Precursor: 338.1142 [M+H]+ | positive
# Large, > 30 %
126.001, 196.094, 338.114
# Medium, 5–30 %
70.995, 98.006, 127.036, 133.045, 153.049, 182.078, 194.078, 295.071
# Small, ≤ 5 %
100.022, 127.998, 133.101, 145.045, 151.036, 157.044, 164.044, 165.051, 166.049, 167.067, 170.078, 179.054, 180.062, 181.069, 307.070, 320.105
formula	C16H17F2N3OS
precursor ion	C16H18F2N3OS+
fragments	295.071 C14H13F2N2OS+, 196.094 C11H12F2N+, 127.036 C7H5F2+, 126.001 C5H4NOS+, 98.006 C4H4NS+
smiles	Cc1ncsc1C(=O)NC1CCN(C)C1c1ccc(F)c(F)c1
instrument	Bruker timsTOF Pro 2
collision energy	stepped 20/40/60 eV
ccs	180.5
